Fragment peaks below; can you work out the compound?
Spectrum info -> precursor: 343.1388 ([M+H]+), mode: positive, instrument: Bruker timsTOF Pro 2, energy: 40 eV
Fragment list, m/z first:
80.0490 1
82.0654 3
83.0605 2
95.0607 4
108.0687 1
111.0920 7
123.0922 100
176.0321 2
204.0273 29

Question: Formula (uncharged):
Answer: C15H17F3N4O2
Question: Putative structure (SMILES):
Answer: CCc1nn(C)cc1CNC(=O)c1cccnc1OCC(F)(F)F
